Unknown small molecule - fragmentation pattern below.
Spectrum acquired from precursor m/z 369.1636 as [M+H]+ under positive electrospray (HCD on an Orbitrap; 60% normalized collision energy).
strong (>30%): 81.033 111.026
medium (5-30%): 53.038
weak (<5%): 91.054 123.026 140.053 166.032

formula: C21H24N2O2S
smiles: O=C(NCCCc1ccccc1)N(CCc1cccs1)Cc1ccco1
